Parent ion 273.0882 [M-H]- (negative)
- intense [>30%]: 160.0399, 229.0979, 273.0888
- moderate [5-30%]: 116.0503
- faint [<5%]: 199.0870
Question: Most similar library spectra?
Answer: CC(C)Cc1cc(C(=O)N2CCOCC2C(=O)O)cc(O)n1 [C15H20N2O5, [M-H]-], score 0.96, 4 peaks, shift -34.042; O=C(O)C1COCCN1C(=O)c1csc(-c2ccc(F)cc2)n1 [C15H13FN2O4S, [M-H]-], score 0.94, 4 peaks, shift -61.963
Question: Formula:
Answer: C14H14N2O4
Question: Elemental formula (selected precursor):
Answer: C14H13N2O4-
Question: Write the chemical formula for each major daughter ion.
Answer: 229.0979 C13H13N2O2-; 116.0503 C8H6N-
Question: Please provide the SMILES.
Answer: O=C(O)C1COCCN1C(=O)c1cccc2cc[nH]c12
Question: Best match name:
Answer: 4-(1H-indole-7-carbonyl)morpholine-3-carboxylic acid
Question: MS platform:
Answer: Bruker timsTOF Pro 2
Question: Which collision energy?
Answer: 20 eV
Question: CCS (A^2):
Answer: 160.1
